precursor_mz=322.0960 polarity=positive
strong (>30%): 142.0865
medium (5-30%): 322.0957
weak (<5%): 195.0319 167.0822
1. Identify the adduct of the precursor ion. [M+H]+
2. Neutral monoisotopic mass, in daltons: 321.0880
3. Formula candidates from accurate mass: C12H19NO7S (+1.6 ppm), C15H16ClN3O3 (+2.2 ppm), C12H20Cl2F3NO (+4.1 ppm), C13H12FN5O4 (+4.3 ppm); 68 CHNOPSFCl formulas within 10 ppm
4. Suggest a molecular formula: C15H16ClN3O3
5. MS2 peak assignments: 142.0865 C7H12NO2+
6. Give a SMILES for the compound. O=C(O)C1CCCN(Cc2noc(-c3cccc(Cl)c3)n2)C1
7. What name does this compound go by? 1-{[5-(3-chlorophenyl)-1,2,4-oxadiazol-3-yl]methyl}piperidine-3-carboxylic acid
8. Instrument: Bruker timsTOF Pro 2
9. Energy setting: 20 eV
10. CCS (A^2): 177.8
